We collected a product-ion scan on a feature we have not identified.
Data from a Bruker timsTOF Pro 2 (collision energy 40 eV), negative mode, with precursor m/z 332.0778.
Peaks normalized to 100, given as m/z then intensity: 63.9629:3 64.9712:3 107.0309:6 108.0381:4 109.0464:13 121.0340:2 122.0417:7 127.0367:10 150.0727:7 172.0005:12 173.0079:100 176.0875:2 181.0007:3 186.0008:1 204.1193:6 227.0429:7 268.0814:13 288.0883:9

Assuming [M-H]-, what neutral mass results? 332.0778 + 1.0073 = 333.0851 Da.
My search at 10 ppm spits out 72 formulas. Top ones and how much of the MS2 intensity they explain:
C14H17F2NO4S +1.3 ppm, 100%
C8H18F2N5O3PS +4.4 ppm, 99%
C17H16FNO3S +4.8 ppm, 95%
Of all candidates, C14H17F2NO4S explains the product ions best (+1.3 ppm, RDBE 6).
Sub-formulas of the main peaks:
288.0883 C13H16F2NO2S-, loss of carbon dioxide (CO2)
268.0814 C13H15FNO2S-, loss of CHFO2
173.0079 C7H6FO2S-, loss of C7H10FNO2
127.0367 C7H5F2-, loss of C7H11NO4S
109.0464 C7H6F-, loss of C7H10FNO4S
Fragment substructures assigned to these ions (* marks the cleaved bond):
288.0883 *CC1CCCCN1S(=O)(=O)c1cc(C)c(F)cc1F
127.0367 *c1cc(C)c(F)cc1F
We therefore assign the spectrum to Cc1cc(S(=O)(=O)N2CCCCC2CC(=O)O)c(F)cc1F, a compound of formula C14H17F2NO4S.
